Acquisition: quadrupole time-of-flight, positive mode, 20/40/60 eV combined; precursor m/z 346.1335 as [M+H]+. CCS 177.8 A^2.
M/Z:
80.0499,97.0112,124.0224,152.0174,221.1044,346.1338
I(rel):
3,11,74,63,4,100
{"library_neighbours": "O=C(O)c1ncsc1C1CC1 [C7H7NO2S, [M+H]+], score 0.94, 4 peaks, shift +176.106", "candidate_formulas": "C16H19N5O2S (+0.8 ppm), C11H22F2N3O5P (-0.8 ppm), C10H25Cl2N7S (-2.0 ppm), C10H24ClN5O4S (+7.2 ppm), C13H29ClNO3PS (-9.3 ppm); 65 CHNOPSFCl formulas within 10 ppm", "formula": "C16H19N5O2S", "precursor_ion": "C16H20N5O2S+", "rdbe": "10", "smiles": "COc1ccnc(N2CCN(C(=O)c3cnc(C4CC4)s3)CC2)n1"}
